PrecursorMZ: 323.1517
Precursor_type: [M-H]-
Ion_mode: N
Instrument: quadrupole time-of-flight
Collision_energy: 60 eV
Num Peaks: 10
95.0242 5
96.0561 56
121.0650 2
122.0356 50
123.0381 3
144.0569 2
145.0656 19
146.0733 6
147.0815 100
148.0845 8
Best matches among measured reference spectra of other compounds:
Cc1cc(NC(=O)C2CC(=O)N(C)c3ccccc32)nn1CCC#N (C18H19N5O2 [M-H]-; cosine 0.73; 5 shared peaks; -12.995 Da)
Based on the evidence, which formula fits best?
C18H20N4O2
Parent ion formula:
C18H19N4O2-
Annotation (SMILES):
Cc1cc(NC(=O)C2Cc3cc(C)c(C)cc3O2)n(CCC#N)n1
What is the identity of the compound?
N-[1-(2-cyanoethyl)-3-methyl-1H-pyrazol-5-yl]-5,6-dimethyl-2,3-dihydro-1-benzofuran-2-carboxamide
